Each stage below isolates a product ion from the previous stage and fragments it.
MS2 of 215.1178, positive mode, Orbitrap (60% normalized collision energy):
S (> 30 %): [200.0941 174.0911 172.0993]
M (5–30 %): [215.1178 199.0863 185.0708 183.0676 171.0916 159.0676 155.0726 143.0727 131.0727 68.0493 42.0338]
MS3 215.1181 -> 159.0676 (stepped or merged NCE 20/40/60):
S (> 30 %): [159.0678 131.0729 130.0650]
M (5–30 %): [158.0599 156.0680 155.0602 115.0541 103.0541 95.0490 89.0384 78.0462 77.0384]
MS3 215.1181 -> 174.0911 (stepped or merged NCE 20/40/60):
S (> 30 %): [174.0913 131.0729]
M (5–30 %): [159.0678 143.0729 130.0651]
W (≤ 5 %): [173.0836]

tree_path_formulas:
C13H15N2O+ -(C3H6N)-> C10H9NO+
C13H15N2O+ -(C2H3N)-> C11H12NO+
Adduct: [M+H]+. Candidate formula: C13H14N2O. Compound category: Harmala alkaloids. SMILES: c12cc(OC)ccc1c1c([nH]2)C(C)=NCC1. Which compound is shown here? harmaline. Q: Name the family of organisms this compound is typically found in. Nitrariaceae.
